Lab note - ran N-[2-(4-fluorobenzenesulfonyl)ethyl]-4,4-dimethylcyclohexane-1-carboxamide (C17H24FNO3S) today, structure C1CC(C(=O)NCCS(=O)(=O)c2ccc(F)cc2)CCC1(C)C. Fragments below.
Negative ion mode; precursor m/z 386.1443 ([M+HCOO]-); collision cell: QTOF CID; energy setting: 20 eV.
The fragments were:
158.9920 <100> [C6H4FO2S-] 340.1402 <70> [C17H23FNO3S-] 154.1235 <7> [C9H16NO-]
